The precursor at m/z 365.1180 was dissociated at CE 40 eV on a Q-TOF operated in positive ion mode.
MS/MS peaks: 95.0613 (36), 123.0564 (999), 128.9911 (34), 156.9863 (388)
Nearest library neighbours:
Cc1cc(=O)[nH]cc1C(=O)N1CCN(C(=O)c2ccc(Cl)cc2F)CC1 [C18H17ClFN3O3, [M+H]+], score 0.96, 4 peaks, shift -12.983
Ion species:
[M+H]+
Proposed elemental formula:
C17H18ClFN4O2
Write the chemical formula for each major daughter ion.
156.9863 C7H3ClFO+; 128.9911 C6H3ClF+
Degree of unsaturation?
10
Substructures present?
amide; benzene ring; piperazine; pyrazole; aryl fluoride; aryl chloride
Proposed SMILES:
CCc1[nH]ncc1C(=O)N1CCN(C(=O)c2ccc(F)cc2Cl)CC1
